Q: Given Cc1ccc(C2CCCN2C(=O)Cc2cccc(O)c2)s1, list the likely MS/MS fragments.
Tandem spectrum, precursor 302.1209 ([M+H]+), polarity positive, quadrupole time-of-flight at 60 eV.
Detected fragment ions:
s [30-100%] at m/z 107.0503 [C7H7O+] / 111.0270 [C6H7S+] / 117.0707 / 135.0269 [C8H7S+] / 91.0551 [C7H7+] / 115.0552 / 77.0397 [C6H5+] / 136.0342 [C8H8S+].
m [5-30%] at m/z 70.0664 [C4H8N+] / 97.0113 [C5H5S+] / 151.0586 [C9H11S+] / 79.0557 [C6H7+] / 123.0268 [C7H7S+] / 105.0706 / 149.0423 [C9H9S+] / 134.0188 [C8H6S+] / 103.0552 [C8H7+].
w [0-5%] at m/z 125.0431 [C7H9S+] / 109.0116 [C6H5S+] / 107.0865.
CCS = 247.1
